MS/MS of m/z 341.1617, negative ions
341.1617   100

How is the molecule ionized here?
[M-H]-
Exact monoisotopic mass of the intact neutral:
342.1692
Molecular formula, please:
C18H22N4O3
Instrument:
Orbitrap ID-X
Collision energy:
NCE 20
